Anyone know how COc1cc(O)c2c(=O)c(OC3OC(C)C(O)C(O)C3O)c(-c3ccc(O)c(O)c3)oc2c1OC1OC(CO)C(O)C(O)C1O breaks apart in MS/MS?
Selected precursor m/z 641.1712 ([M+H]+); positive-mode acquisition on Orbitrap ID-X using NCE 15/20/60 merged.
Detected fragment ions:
# Ion m/z,I,annotation
333.061,100,C16H13O8+
318.038,35,
495.114,28,C22H23O13+
85.028,19,C4H5O2+
71.049,18,C4H7O+
129.054,14,C6H9O3+
147.065,5,C6H11O4+
301.035,4,C15H9O7+
57.033,4,C3H5O+
169.013,4,
183.029,2,
479.119,2,C22H23O12+
